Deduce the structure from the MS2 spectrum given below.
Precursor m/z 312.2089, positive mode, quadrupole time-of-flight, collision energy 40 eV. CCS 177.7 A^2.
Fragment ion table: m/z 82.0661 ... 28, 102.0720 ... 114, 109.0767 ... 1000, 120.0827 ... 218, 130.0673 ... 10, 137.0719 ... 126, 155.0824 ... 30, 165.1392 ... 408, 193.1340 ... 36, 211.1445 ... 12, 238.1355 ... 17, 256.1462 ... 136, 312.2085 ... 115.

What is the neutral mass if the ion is [M+H]+? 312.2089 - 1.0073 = 311.2016 Da.
Mass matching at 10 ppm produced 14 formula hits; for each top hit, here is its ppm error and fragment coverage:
C13H27F2N3O3 -1.4 ppm, 95%
C16H26FN3O2 +2.3 ppm, 100%
C9H23F2N9O +7.3 ppm, 93%
Of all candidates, C16H26FN3O2 explains the product ions best (+2.3 ppm, RDBE 5).
Product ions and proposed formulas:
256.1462 C12H19FN3O2+, loss of butene (C4H8)
193.1340 C11H17N2O+, loss of C5H10FNO
120.0827 C5H11FNO+, loss of C11H16N2O
102.0720 C5H9FN+, loss of C11H18N2O2
Assigned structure C(O)C1CC(F)CN1C(=O)Cc1c(C)nn(CC(C)C)c1C; molecular formula C16H26FN3O2.
Record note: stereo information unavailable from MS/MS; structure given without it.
